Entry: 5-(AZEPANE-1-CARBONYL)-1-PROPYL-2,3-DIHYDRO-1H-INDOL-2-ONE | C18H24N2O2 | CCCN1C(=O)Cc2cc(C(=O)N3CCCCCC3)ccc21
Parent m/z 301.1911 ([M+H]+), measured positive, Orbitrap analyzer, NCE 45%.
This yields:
202.087/999 C12H12NO2+,160.039/98 C9H6NO2+,55.054/90 C4H7+,126.091/54 C7H12NO+,83.085/41 C6H11+,98.096/35 C6H12N+,301.192/32 C18H25N2O2+,91.054/22 C7H7+
